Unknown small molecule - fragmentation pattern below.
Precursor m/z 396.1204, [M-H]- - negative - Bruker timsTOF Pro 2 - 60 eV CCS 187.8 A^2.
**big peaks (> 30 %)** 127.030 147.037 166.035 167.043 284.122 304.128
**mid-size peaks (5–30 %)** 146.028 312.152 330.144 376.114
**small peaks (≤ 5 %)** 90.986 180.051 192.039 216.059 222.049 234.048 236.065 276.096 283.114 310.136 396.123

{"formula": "C18H21F2N3O3S", "smiles": "O=C(c1ccc2[nH]c(C(F)F)nc2c1)N1CCS(=O)(=O)C2(CCCCC2)C1", "name": "4-[2-(difluoromethyl)-1H-1,3-benzodiazole-5-carbonyl]-1lambda6-thia-4-azaspiro[5.5]undecane-1,1-dione"}
